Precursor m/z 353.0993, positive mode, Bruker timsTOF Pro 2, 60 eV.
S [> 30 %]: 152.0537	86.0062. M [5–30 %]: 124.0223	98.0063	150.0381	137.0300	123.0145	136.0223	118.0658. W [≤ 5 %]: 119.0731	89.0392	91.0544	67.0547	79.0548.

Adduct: [M+H]+
Formula: C16H20N2O3S2
Groups: methoxy, sulfonamide, benzene ring, thiazole
Smiles: COCc1cccc(S(=O)(=O)NC2(c3nccs3)CCCC2)c1
